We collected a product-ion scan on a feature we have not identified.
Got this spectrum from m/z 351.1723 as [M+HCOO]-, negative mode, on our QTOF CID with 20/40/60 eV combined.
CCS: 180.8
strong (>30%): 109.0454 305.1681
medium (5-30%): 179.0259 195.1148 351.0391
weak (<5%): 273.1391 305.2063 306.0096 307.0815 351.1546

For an [M+HCOO]- ion, the uncharged species has mass 351.1723 - 44.9982 = 306.1741 Da.
Mass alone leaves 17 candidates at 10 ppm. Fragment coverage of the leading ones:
C17H23FN2O2 -0.8 ppm, 96%
C12H24ClFN6 +1.9 ppm, 92%
C10H23FN8S -3.1 ppm, 92%
C10H20F2N8O +4.2 ppm, 92%
C14H24F2N2O3 -4.6 ppm, 92%
Final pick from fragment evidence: C17H23FN2O2, at -0.8 ppm, RDBE 7.
Annotated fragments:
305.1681 C17H22FN2O2-, loss of formic acid from the adduct (CH2O2)
109.0454 C7H6F-, loss of C11H18N2O4
Which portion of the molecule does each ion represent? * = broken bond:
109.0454 *Cc1cccc(F)c1
All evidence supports C17H23FN2O2 with the connectivity O=C(Cc1cccc(F)c1)NC1CCCC1N1CCC(O)C1.
